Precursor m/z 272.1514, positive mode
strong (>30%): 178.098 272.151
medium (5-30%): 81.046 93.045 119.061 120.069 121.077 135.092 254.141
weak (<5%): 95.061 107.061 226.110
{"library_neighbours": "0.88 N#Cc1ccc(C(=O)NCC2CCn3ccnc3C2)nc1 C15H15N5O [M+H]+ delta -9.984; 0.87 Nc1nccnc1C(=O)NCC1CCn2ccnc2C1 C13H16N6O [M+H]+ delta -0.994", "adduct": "[M+H]+", "neutral_mass": "271.1433", "candidate_formulas": "C11H18FN5O2 (-1.2 ppm), C6H19ClFN9 (+1.9 ppm), C14H17N5O (+3.0 ppm); 14 CHNOPSFCl formulas within 10 ppm", "formula": "C14H17N5O", "smiles": "c1cn2c(n1)CC(CNC(=O)c1cnc(C)cn1)CC2", "instrument": "Bruker timsTOF Pro 2", "collision_energy": "20/40/60 eV combined", "ccs": "164.4"}
